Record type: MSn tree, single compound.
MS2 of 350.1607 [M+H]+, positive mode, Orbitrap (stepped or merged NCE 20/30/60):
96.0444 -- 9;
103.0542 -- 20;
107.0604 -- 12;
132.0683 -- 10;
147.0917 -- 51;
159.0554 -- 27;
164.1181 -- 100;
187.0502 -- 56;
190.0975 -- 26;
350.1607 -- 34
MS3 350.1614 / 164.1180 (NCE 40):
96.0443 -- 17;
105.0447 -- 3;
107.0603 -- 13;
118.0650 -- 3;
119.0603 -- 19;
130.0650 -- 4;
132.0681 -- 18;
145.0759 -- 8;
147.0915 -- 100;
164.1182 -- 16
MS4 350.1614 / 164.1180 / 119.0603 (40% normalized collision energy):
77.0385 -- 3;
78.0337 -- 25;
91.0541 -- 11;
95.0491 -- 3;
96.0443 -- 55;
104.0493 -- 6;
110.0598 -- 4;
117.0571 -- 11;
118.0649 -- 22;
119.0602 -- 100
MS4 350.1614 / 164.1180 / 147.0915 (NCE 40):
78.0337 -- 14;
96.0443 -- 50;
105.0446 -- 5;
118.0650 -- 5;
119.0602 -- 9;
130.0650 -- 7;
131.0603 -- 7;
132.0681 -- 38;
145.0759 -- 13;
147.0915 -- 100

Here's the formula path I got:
C19H20N5O2+, minus C10H6N2O2 gives C9H14N3+, minus C2H7N gives C7H7N2+
C19H20N5O2+, minus C10H6N2O2 gives C9H14N3+, minus H3N gives C9H11N2+
FORMULA: C19H19N5O2
SMILES: O=C(Cc1n[nH]c(=O)c2ccccc12)NC1CCN(c2ccccn2)C1
